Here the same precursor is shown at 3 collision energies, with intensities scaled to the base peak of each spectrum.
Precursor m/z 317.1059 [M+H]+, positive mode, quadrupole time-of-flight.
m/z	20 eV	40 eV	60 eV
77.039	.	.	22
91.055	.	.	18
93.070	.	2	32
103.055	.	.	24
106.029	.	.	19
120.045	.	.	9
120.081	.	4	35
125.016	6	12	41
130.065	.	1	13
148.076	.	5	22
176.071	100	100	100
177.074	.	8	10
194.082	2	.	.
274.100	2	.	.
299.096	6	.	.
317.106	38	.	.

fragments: 176.071 C10H10NO2+, 148.076 C9H10NO+, 130.065 C9H8N+, 125.016 C7H6Cl+, 120.081 C8H10N+, 106.029 C6H4NO+, 93.070 C7H9+, 91.055 C7H7+
formula: C17H17ClN2O2
smiles: O=C(NCc1cccc(Cl)c1)c1cc2c([nH]c1=O)CCCC2
